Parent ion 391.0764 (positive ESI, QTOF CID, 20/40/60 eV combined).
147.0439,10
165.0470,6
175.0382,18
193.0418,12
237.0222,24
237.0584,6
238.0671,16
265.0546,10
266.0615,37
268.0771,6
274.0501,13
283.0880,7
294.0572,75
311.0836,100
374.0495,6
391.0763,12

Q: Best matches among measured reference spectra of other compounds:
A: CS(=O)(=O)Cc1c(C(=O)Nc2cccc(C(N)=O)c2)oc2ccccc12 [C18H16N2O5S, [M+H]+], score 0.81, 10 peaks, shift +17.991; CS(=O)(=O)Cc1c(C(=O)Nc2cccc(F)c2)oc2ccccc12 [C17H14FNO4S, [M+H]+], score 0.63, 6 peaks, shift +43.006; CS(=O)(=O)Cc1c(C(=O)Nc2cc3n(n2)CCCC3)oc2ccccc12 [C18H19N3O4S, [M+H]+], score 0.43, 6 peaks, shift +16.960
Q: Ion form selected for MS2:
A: [M+H]+
Q: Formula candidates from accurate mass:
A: C20H19ClO4S (-0.3 ppm), C14H11F5N6S (+1.3 ppm), C18H15FN2O5S (+1.4 ppm), C9H15F5N2O9 (-1.7 ppm), C10H15Cl2F3N8O (-1.7 ppm); 214 CHNOPSFCl formulas within 10 ppm
Q: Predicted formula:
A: C18H15FN2O5S
Q: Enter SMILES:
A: CS(=O)(=O)Cc1c(C(=O)Nc2ccc(F)c(C(N)=O)c2)oc2ccccc12
